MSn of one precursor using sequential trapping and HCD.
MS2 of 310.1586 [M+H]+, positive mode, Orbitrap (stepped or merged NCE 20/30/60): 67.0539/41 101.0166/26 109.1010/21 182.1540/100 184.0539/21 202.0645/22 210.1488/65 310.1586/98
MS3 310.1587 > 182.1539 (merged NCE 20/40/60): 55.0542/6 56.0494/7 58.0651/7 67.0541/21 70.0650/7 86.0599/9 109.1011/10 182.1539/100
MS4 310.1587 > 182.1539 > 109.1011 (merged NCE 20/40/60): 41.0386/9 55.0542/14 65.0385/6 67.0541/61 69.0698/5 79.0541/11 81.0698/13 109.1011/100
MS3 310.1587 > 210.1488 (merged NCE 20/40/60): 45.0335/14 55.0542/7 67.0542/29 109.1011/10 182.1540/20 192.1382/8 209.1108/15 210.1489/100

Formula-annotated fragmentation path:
C15H24N3O2S+ -(C4H4N2OS)-> C11H20NO+ -(C3H7NO)-> C8H13+
C15H24N3O2S+ -(C3H4N2S)-> C12H20NO2+
- So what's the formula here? C15H23N3O2S
- Give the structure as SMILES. O=C(CN1CCOC2(CCCCCC2)C1)Nc1nccs1
